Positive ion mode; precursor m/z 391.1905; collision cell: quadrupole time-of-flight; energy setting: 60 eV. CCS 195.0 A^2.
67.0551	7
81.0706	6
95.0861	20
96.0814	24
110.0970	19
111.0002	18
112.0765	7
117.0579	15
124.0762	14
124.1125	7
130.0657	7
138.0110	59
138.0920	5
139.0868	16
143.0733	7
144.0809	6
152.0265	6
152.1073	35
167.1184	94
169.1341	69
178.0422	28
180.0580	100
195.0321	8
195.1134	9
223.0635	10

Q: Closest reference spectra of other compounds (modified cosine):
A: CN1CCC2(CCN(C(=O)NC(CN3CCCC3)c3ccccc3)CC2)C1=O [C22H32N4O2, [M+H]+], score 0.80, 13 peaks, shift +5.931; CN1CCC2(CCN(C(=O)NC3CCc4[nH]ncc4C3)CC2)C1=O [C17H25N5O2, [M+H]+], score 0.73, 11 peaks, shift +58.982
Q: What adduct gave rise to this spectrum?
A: [M+H]+
Q: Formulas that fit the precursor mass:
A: C20H27ClN4O2 (+2.5 ppm), C20H26F4O3 (+3.6 ppm), C25H27ClN2 (-7.8 ppm), C13H32ClN4O5P (+8.6 ppm), C11H26F3N8O2P (-9.3 ppm); 100 CHNOPSFCl formulas within 10 ppm
Q: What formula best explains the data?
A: C20H27ClN4O2
Q: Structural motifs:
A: lactam, aniline nitrogen, urea, benzene ring, piperidine, pyrrolidine, aryl chloride
Q: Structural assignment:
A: CN1CCC2(CCN(C(=O)NC3CCN(c4ccc(Cl)cc4)C3)CC2)C1=O
